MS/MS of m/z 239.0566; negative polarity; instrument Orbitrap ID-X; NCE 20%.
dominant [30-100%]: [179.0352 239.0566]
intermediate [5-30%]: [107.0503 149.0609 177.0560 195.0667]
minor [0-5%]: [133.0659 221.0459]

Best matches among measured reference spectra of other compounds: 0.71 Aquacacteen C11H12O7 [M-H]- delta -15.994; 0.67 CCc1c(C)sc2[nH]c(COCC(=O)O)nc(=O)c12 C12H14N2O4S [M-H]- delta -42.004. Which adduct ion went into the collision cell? [M-H]-. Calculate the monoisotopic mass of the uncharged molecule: 240.0634. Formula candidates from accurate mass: C7H8F4N4O (+1.9 ppm), C11H12O6 (+2.0 ppm), C12H8N4O2 (-3.5 ppm), C5H13FN6S2 (+4.8 ppm); 9 CHNOPSFCl formulas within 5 ppm. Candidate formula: C11H12O6. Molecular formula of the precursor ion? C11H11O6-. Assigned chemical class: Phenylpropanoids and polyketides / Phenylpropanoic acids. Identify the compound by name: Eucomic acid. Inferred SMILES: C(=O)(O)C(O)(CC(=O)O)Cc1ccc(O)cc1. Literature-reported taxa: Vicia faba.
